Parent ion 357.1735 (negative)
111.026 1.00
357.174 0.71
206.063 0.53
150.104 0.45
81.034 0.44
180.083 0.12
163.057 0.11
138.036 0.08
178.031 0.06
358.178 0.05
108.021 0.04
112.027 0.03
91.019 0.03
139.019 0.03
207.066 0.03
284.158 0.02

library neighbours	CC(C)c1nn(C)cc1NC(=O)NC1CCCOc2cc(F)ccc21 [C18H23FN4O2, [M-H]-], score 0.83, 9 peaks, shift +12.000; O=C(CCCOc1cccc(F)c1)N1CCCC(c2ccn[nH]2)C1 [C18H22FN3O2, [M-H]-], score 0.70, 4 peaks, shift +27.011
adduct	[M-H]-
candidate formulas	C19H23FN4O2 (+0.8 ppm), C10H26N6O8 (-1.2 ppm), C16H24F2N4O3 (-2.4 ppm), C11H22N10O4 (-4.9 ppm), C16H33ClFO3P (-9.0 ppm); 57 CHNOPSFCl formulas within 10 ppm
formula	C19H23FN4O2
groups	urea, benzene ring, pyrazole, aryl fluoride
smiles	CC(C1CC1)n1cc(NC(=O)NC2CCCOc3cc(F)ccc32)cn1
instrument	Bruker timsTOF Pro 2
collision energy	20/40/60 eV combined
ccs	195.9
